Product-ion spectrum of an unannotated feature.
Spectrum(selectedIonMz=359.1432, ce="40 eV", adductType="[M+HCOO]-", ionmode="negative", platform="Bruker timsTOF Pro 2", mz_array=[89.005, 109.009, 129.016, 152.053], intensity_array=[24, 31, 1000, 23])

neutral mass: 314.1442
formula: C15H20F2N2O3
rdbe: 6
name: 1-[2-(2,4-difluorophenoxy)ethyl]-3-[2-(1-hydroxycyclobutyl)ethyl]urea
smiles: O=C(NCCOc1ccc(F)cc1F)NCCC1(O)CCC1
